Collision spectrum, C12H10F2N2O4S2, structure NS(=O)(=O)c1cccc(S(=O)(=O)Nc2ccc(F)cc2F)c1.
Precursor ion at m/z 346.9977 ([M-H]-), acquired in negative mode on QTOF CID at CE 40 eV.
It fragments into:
- 78.9739 | 6 [HNO2S-]
- 91.0435 | 3
- 128.0317 | 13 [C6H4F2N-]
- 155.0046 | 100
- 156.9997 | 3
- 183.0483 | 2
- 199.0670 | 3
- 203.0558 | 3
- 267.0174 | 6 [C12H7F2NO2S-]
- 283.0372 | 3
- 346.9971 | 7 [C12H9F2N2O4S2-]
